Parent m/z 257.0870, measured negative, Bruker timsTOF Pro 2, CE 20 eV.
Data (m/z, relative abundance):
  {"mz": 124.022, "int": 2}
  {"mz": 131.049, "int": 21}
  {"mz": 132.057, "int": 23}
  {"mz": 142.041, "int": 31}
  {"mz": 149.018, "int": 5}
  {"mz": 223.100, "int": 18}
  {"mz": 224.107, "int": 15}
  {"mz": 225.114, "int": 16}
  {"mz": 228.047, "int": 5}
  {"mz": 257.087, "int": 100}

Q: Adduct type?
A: [M-H]-
Q: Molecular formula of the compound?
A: C13H14N4S
Q: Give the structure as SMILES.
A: C(C)c1nc(CNc2nc3ccccc3[nH]2)cs1
